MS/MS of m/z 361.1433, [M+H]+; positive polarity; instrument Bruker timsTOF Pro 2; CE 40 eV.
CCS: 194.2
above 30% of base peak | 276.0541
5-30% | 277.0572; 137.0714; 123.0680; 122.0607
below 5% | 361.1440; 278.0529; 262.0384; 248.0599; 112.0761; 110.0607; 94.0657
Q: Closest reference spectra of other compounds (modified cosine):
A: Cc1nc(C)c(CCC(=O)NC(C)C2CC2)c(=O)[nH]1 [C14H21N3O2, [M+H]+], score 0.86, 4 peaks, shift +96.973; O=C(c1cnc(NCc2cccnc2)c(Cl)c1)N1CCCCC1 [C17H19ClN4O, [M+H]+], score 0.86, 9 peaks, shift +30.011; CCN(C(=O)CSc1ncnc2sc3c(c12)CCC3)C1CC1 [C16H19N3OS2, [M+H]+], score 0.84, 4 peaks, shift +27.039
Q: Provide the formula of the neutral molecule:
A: C18H21ClN4O2
Q: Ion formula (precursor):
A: C18H22ClN4O2+
Q: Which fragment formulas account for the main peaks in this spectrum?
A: 276.0541 C13H11ClN3O2+, 137.0714 C7H9N2O+, 122.0607 C7H8NO+
Q: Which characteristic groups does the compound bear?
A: amide, methoxy, pyridine, piperidine, aryl chloride
Q: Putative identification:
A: 3-chloro-N-[(2-methoxypyridin-4-yl)methyl]-5-(piperidine-1-carbonyl)pyridin-2-amine
Q: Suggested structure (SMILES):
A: COc1cc(CNc2ncc(C(=O)N3CCCCC3)cc2Cl)ccn1
